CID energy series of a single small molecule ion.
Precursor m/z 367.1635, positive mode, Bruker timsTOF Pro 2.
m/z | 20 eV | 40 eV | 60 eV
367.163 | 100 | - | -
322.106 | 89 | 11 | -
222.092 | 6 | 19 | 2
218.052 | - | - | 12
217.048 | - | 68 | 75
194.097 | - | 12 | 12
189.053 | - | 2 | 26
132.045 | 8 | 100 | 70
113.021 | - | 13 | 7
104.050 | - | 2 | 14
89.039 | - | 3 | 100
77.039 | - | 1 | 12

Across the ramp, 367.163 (C19H22F3N2O2+) is the base peak at the low end and 89.039 (C7H5+) at the high end.
Fragmented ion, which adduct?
[M+H]+
Assign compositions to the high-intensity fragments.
322.106 C17H15F3NO2+, 217.048 C10H8F3O2+, 189.053 C9H8F3O+, 132.045 C8H6NO+, 113.021 C3H4F3O+, 104.050 C7H6N+, 89.039 C7H5+, 77.039 C6H5+
Neutral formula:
C19H21F3N2O2
Enter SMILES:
FC(F)(F)COCc1ccc(C(=O)Nc2ccccc2CN(C)C)cc1
